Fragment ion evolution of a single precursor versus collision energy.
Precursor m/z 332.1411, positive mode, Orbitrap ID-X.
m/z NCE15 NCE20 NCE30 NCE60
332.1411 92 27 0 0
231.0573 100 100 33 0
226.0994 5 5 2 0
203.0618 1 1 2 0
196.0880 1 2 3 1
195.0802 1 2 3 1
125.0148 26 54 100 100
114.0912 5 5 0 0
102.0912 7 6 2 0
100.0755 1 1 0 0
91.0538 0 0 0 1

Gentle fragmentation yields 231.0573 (C14H12ClO+) as the main ion, while stronger fragmentation makes 125.0148 (C7H6Cl+) the main ion.
ADDUCT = [M+H]+
FORMULA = C19H22ClNO2
SMILES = Clc1ccc(COc2ccccc2CNCC2CCCO2)cc1
NAME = N-{2-[(4-chlorobenzyl)oxy]benzyl}-N-(tetrahydro-2-furanylmethyl)amine
